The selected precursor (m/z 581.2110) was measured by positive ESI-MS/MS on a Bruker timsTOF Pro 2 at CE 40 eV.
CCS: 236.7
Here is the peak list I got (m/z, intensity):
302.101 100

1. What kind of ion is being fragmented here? [2M+Na]+
2. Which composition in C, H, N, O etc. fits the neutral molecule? C14H17NO5
